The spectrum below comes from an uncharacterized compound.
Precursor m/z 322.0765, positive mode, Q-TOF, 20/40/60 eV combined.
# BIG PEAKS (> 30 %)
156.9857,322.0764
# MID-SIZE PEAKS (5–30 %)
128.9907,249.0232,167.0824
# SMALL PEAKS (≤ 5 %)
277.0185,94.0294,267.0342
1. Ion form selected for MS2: [M+H]+
2. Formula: C15H13ClFN3O2
3. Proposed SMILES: CN(C)C(=O)c1cc(NC(=O)c2cc(F)cc(Cl)c2)ccn1
